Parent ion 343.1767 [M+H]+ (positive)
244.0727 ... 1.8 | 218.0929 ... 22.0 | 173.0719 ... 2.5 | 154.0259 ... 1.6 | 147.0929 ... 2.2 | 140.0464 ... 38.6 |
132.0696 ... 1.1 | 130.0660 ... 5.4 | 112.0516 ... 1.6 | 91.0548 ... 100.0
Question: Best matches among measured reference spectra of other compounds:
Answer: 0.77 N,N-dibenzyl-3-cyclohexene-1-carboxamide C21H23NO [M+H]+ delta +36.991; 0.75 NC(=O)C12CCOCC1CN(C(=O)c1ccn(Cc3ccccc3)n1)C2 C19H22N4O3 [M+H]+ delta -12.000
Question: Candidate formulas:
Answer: C18H22N4O3 (+0.7 ppm), C15H23FN4O4 (-2.7 ppm), C16H21F3N4O (+7.8 ppm); 49 CHNOPSFCl formulas within 10 ppm
Question: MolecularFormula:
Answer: C18H22N4O3
Question: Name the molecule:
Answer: 5-amino-N-benzyl-N-cyclohexyl-2,6-dioxo-1,2,3,6-tetrahydropyrimidine-4-carboxamide
Question: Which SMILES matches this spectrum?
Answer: Nc1c(C(=O)N(Cc2ccccc2)C2CCCCC2)[nH]c(=O)[nH]c1=O
Question: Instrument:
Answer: Bruker timsTOF Pro 2
Question: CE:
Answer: 40 eV
Question: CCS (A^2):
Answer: 177.5
